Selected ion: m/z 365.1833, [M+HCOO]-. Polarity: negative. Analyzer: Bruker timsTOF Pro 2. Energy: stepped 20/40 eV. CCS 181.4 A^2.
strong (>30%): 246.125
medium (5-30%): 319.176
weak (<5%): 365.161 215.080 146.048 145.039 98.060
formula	C16H24N4O3
groups	amide, alcohol, piperidine, pyrazole
smiles	CNC(=O)CC1(O)CCCN(C(=O)c2cnn(C)c2C2CC2)C1
